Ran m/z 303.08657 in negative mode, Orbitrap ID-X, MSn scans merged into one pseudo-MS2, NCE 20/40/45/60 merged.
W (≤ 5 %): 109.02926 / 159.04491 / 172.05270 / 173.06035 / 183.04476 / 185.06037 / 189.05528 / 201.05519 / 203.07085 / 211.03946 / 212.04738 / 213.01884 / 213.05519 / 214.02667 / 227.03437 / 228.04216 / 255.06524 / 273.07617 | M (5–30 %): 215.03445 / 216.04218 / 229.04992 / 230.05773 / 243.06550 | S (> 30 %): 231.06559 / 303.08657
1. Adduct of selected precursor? [M-H]-
2. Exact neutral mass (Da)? 304.0947
3. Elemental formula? C16H16O6
4. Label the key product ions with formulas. 231.06559 C13H11O4-; 230.05773 C13H10O4-; 229.04992 C13H9O4-; 216.04218 C12H8O4-; 215.03445 C12H7O4-
5. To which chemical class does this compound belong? Ethers
6. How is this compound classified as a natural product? Shikimates and Phenylpropanoids / Isoflavonoids
7. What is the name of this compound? (R)-7-(Hydroxymethyl)-7,8-dihydro-6H-dibenzo[b,d]oxocine-3,7,10,11-tetraol
8. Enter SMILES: OCC1(O)COc2cc(O)ccc2-c2cc(O)c(O)cc2C1
